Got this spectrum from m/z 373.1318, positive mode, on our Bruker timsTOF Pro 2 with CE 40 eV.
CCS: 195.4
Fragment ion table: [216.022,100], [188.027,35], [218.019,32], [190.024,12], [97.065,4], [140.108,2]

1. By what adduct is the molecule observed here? [M+H]+
2. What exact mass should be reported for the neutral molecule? 372.1241
3. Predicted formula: C20H21ClN2O3
4. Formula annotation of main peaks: 216.022 C12H7ClNO+, 188.027 C11H7ClN+, 97.065 C6H9O+
5. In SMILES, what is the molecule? O=C(c1cc(-c2ccccn2)ccc1Cl)N1CCOC2(CCOCC2)C1
